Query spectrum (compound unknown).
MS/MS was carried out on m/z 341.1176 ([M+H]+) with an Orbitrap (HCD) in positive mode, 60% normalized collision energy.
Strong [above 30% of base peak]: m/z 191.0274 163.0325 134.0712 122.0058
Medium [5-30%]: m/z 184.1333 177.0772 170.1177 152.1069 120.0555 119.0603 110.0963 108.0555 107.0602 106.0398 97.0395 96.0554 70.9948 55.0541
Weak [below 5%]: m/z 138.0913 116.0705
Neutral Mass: 340.1106
Precursor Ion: C16H17N6OS+
Fragments: 191.0274 C9H7N2OS+, 177.0772 C8H9N4O+, 163.0325 C8H7N2S+, 134.0712 C7H8N3+, 119.0603 C7H7N2+
Formula: C16H16N6OS
Rdbe: 12
Groups: amide, aniline nitrogen, thiazole, pyrimidine
Smiles: Cc1nc(-n2cccc2)sc1C(=O)N1CC(Nc2ncccn2)C1
